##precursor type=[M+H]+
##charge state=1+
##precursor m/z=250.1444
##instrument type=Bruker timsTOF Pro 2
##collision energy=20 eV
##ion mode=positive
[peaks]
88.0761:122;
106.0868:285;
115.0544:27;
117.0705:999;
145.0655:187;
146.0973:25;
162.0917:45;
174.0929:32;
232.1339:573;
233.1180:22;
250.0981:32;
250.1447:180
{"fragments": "232.1339 C14H18NO2+, 117.0705 C9H9+, 106.0868 C4H12NO2+", "formula": "C14H19NO3", "rdbe": "6", "groups": "amide; alcohol; benzene ring", "smiles": "CC(O)C(O)CNC(=O)C1Cc2ccccc2C1"}
